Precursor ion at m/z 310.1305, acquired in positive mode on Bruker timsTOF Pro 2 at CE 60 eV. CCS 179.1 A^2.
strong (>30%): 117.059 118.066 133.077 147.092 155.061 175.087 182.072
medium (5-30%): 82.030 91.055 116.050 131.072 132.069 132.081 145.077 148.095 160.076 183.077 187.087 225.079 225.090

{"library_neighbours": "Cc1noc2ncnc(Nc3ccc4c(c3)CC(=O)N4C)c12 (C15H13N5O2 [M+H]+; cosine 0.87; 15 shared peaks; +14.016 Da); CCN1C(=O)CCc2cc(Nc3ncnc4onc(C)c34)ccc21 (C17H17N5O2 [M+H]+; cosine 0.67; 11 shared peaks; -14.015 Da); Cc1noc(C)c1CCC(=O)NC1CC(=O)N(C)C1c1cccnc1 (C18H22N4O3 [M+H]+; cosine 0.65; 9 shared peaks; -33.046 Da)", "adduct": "[M+H]+", "neutral_mass": "309.1226", "candidate_formulas": "C16H15N5O2 (+2.1 ppm), C11H15F4N5O (+6.3 ppm), C10H20ClN5O4 (+9.2 ppm); 32 CHNOPSFCl formulas within 10 ppm", "formula": "C16H15N5O2", "fragments": "175.087 C10H11N2O+; 155.061 C10H7N2+; 147.092 C9H11N2+; 118.066 C8H8N+; 117.059 C8H7N+", "rdbe": "12", "smiles": "Cc1noc2ncnc(Nc3ccc4c(c3)CCC(=O)N4C)c12"}
